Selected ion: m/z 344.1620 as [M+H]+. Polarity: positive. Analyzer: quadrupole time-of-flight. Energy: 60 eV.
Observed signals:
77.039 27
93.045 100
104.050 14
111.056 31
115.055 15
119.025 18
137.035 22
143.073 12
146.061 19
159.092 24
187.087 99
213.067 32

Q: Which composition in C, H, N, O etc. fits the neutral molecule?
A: C18H21N3O4
Q: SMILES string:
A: COC1CCOCC1NC(=O)Nc1ccnc(Oc2ccccc2)c1
